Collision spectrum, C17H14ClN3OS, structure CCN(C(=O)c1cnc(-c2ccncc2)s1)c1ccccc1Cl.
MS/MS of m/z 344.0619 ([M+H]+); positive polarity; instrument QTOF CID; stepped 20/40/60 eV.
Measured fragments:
105.0451  49; 123.0141  6; 126.0109  3 [C6H5ClN+]; 154.0421  5 [C8H9ClN+]; 162.0255  14 [C8H6N2S+]; 163.0326  19 [C8H7N2S+]; 177.0609  5; 188.0281  3 [C9H6N3S+]; 266.0749  4 [C15H12N3S+]; 280.0542  16 [C15H10N3OS+]; 316.0309  11 [C15H11ClN3OS+]; 344.0625  100 [C17H15ClN3OS+]
